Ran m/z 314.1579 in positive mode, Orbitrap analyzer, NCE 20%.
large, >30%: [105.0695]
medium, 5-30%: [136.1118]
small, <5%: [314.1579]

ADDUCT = [M+H]+
NEUTRAL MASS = 313.1500
CANDIDATE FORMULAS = C11H25ClFN5S (+1.0 ppm), C19H23NOS (+1.9 ppm), C11H19N7O4 (+2.5 ppm), C14H18F3N5 (-2.6 ppm), C9H24FN7S2 (-4.0 ppm); 11 CHNOPSFCl formulas within 5 ppm
FORMULA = C19H23NOS
FRAGMENTS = 136.1118 C9H14N+; 105.0695 C8H9+
GROUPS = amide; thioether; benzene ring
SMILES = Cc1cc(C)c(NC(=O)CSCc2ccccc2C)c(C)c1
